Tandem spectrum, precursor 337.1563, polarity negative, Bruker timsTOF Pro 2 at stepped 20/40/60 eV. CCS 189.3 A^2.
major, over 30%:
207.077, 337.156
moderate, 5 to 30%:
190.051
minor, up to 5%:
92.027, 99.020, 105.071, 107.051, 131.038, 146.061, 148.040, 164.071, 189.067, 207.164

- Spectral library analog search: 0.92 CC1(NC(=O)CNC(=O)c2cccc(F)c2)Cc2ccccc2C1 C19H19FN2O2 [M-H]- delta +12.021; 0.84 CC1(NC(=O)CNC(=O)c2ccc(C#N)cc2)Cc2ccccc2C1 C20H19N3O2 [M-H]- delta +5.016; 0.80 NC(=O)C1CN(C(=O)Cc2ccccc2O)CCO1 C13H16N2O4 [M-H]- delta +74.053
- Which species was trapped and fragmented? [M-H]-
- Candidate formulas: C20H22N2O3 (+1.6 ppm), C17H26ClF3O (+3.4 ppm), C18H19FN6 (-5.8 ppm); 45 CHNOPSFCl formulas within 10 ppm
- Suggest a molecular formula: C20H22N2O3
- Loss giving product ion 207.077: C10H10
- SMILES: COc1cccc(C(=O)NCC(=O)NC2(C)Cc3ccccc3C2)c1
- Name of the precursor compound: 2-[(3-methoxyphenyl)formamido]-N-(2-methyl-2,3-dihydro-1H-inden-2-yl)acetamide
